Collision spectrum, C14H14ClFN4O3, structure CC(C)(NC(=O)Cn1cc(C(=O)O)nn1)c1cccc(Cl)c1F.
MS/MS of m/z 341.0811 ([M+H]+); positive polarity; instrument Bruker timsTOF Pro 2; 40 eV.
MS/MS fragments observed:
85.040 3
97.040 14
143.006 100
171.037 50 C9H9ClF+
CCS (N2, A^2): 175.1
